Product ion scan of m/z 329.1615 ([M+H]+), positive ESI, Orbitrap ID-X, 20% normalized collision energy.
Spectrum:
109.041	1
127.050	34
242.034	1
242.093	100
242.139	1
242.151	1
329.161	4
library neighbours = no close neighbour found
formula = C17H20N4O3
smiles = Cc1ccc(NC(=O)c2cn(C)cn2)cc1C(=O)N1CCOCC1
